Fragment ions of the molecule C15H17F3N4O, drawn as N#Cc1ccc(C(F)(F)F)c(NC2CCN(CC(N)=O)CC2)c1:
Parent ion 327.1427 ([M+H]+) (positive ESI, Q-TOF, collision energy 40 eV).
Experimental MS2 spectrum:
intense [30-100%]: 203.0625
moderate [5-30%]: 84.0810 [C5H10N+] / 96.0816 [C6H10N+] / 160.0440
faint [0-5%]: 87.0555 [C3H7N2O+] / 124.0759 [C7H10NO+] / 134.0412 / 148.0570
CCS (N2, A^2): 181.5
